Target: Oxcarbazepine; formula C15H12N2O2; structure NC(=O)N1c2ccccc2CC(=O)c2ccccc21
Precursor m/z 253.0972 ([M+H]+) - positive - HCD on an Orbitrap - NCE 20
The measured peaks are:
Major (> 30 %): 208.0754 [C14H10NO+] 236.0703 [C15H10NO2+] | Moderate (5–30 %): 180.0806 [C13H10N+] 210.0910 [C14H12NO+] 253.0968 [C15H13N2O2+] | Minor (≤ 5 %): 182.0964 [C13H12N+]
